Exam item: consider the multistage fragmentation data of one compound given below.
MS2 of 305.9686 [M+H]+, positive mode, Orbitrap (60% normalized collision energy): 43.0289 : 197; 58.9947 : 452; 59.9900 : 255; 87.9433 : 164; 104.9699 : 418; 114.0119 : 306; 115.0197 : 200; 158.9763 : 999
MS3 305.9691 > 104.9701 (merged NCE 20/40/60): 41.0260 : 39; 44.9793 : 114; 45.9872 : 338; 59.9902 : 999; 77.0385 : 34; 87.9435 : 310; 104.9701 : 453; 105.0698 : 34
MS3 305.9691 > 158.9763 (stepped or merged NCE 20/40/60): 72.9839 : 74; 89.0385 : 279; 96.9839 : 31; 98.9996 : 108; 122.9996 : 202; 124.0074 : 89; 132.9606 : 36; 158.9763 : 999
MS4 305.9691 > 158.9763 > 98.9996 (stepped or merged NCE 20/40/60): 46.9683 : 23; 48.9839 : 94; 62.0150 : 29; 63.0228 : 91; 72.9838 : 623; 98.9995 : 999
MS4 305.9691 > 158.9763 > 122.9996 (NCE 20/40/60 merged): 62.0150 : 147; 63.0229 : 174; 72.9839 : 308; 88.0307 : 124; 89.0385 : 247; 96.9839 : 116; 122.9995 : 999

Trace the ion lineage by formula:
C10H10Cl2N3S2+ -(C3H5N3S2)-> C7H5Cl2+ -(C2HCl)-> C5H4Cl+
C10H10Cl2N3S2+ -(C3H5N3S2)-> C7H5Cl2+ -(ClH)-> C7H4Cl+
formula	C10H9Cl2N3S2
smiles	Nc1nnc(CSCc2ccc(Cl)cc2Cl)s1
